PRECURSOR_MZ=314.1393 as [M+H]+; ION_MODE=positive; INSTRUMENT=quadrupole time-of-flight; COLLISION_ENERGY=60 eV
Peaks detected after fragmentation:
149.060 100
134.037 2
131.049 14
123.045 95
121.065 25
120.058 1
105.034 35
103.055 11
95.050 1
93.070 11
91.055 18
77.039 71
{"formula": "C18H19NO4", "smiles": "CN(Cc1ccc2c(c1)OCCO2)Cc1ccccc1C(=O)O"}
